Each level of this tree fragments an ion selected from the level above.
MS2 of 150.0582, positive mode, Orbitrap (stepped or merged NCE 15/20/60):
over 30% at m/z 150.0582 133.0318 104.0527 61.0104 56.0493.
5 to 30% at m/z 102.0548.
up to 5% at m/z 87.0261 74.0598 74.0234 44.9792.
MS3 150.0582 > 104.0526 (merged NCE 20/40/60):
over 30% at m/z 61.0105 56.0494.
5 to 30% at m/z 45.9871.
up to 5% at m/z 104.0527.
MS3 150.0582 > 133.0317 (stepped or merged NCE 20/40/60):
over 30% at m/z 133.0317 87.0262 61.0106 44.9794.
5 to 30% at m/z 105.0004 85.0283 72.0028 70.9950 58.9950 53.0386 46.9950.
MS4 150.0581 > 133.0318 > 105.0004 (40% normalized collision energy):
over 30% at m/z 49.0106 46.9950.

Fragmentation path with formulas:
C5H12NO2S+ -(CH2O2)-> C4H10NS+
C5H12NO2S+ -(H3N)-> C5H9O2S+ -(C2H4)-> C3H5O2S+
How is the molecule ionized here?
[M+H]+
Molecular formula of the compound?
C5H11NO2S
Natural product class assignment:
Amino acids and Peptides / Small peptides
Structure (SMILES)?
CSCCC(N)C(=O)O
Assigned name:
methionine
Which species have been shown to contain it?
Caenorhabditis elegans, Homo sapiens, Escherichia coli, among others
